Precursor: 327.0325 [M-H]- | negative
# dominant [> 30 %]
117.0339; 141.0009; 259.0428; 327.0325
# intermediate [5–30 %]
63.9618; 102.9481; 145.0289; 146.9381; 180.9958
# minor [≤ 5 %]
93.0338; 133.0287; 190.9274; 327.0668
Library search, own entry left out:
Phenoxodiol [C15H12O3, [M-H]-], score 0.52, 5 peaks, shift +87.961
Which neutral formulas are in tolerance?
C9H13F5O5S (-1.9 ppm), C17H12O5S (-2.3 ppm), C10H18ClN2O4PS (-4.8 ppm); 55 CHNOPSFCl formulas within 5 ppm
Molecular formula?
C17H12O5S
Which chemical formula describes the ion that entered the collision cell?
C17H11O5S-
In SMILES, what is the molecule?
o1c(=O)c(C(=O)CS(=O)(=O)c2ccccc2)cc2ccccc12
Which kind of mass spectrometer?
Orbitrap ID-X
CE:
NCE 20/30/60 merged
